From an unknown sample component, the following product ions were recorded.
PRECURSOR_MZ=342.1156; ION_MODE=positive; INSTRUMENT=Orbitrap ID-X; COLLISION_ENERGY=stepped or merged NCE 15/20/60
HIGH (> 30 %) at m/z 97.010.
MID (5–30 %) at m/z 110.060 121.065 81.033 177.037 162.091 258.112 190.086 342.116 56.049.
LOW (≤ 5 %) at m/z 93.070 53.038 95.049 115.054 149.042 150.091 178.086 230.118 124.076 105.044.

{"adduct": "[M+H]+", "neutral_mass": "341.1086", "precursor_ion": "C19H20NO3S+", "fragments": "258.112 C15H16NO3+; 190.086 C11H12NO2+; 177.037 C10H9OS+; 162.091 C10H12NO+; 121.065 C8H9O+; 110.060 C6H8NO+; 97.010 C5H5S+; 81.033 C5H5O+", "formula": "C19H19NO3S", "rdbe": "11", "groups": "amide; benzene ring; furan; thiophene", "smiles": "CC(Oc1ccccc1)C(=O)N(Cc1ccoc1)Cc1cccs1"}
